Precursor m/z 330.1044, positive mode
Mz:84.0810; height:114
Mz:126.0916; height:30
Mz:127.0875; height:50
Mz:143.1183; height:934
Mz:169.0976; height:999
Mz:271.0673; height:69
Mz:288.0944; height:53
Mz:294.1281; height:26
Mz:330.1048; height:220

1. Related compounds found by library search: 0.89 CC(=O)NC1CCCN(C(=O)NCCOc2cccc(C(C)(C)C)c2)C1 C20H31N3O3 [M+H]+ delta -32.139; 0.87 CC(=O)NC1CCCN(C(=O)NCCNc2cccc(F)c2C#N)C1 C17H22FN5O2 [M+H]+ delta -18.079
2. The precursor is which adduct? [M+H]+
3. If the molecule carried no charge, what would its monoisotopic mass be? 329.0965
4. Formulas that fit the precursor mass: C14H20ClN3O2S (+2.0 ppm), C9H20N3O8P (-5.1 ppm), C15H12F5N3 (+6.0 ppm), C15H18F2NO3P (-6.4 ppm); 63 CHNOPSFCl formulas within 10 ppm
5. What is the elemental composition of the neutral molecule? C14H20ClN3O2S
6. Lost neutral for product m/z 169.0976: C6H8ClNS
7. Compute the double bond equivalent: 6
8. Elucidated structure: CC(=O)NC1CCCN(C(=O)NCCc2ccc(Cl)s2)C1
9. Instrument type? Bruker timsTOF Pro 2
10. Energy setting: 20 eV
11. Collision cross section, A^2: 168.6
